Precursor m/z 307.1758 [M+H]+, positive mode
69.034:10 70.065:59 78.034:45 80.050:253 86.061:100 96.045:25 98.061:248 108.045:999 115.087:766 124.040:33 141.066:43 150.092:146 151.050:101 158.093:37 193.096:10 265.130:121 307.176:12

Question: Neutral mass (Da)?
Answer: 306.1692
Question: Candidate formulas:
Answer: C10H23ClN8O (+0.6 ppm), C10H22F4N4O2 (+2.1 ppm), C15H22N4O3 (-2.2 ppm), C15H25ClF2N2 (+3.6 ppm), C12H23FN4O4 (-5.9 ppm); 16 CHNOPSFCl formulas within 10 ppm
Question: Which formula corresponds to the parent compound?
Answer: C15H22N4O3
Question: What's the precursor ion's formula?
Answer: C15H23N4O3+
Question: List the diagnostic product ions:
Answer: 70.065 = pyrrolinium (proline/pyrrolidine immonium)
Question: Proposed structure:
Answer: CC(C)Oc1ncccc1CNC(=O)N1CCC(C(N)=O)C1
Question: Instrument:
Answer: Bruker timsTOF Pro 2
Question: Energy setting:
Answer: stepped 20/40/60 eV
Question: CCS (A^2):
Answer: 172.5
